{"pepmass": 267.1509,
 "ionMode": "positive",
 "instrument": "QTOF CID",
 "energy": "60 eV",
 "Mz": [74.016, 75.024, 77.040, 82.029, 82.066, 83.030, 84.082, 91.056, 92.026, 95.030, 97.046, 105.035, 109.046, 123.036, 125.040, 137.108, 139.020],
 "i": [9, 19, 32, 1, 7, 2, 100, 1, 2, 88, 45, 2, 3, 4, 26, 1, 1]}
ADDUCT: [M+H]+
FORMULA: C14H19FN2O2
NAME: 1-(3-aminopiperidin-1-yl)-3-(2-fluorophenoxy)propan-1-one
SMILES: NC1CCCN(C(=O)CCOc2ccccc2F)C1
